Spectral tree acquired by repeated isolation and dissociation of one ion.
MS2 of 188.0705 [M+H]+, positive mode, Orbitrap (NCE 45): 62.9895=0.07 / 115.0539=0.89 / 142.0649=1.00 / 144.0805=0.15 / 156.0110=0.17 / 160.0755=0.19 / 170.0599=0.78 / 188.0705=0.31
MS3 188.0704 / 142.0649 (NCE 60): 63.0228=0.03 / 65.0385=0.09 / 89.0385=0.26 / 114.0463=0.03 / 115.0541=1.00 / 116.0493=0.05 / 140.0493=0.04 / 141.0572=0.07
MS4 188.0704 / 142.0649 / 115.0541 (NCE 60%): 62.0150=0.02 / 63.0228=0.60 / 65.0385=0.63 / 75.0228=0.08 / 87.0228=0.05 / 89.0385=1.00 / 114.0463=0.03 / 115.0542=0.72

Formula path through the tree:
C11H10NO2+, minus CH2O2 gives C10H8N+, minus CHN gives C9H7+
Formula	C11H9NO2
Smiles	Cc1c(C(=O)O)cnc2ccccc12
